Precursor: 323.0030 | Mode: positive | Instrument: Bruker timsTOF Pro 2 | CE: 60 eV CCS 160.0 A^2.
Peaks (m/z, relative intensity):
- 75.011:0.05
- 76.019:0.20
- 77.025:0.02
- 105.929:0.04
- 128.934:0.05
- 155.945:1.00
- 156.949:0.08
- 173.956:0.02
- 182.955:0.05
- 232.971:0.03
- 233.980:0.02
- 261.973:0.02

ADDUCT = [M+H]+
FORMULA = C13H11BrN2O3
SMILES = c1(Br)cccnc1C(=O)Nc1cc(OC)ccc1O
